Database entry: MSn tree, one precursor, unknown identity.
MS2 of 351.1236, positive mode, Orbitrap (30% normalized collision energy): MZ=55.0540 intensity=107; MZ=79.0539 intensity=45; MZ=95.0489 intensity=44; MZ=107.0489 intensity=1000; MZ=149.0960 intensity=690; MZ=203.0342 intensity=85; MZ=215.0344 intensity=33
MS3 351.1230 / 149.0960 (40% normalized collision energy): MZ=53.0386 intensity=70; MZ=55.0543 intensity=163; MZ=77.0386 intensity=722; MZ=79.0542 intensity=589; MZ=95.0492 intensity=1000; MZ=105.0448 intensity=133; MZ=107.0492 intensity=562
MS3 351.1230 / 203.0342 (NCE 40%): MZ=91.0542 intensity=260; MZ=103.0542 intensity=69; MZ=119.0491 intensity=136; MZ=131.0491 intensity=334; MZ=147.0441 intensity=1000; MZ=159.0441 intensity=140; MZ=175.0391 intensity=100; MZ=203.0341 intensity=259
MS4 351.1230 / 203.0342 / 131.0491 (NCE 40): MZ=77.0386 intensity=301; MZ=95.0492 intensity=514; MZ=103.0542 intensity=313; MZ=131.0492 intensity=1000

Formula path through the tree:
C21H19O5+, minus C11H6O4 gives C10H13O+
C21H19O5+, minus C10H12O gives C11H7O4+
So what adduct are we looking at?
[M+H]+
Chemical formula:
C21H18O5
Top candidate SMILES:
O=c1ccc2c(OCCCCOc3ccccc3)c3ccoc3cc2o1
So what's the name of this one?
5-(4-Phenoxybutoxy)psoralen
